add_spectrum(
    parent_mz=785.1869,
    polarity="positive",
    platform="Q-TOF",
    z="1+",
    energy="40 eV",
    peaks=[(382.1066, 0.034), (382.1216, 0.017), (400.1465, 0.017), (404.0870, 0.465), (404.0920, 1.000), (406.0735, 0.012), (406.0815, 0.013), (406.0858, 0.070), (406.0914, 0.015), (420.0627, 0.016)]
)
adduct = [2M+Na]+
formula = C16H19N3O6S
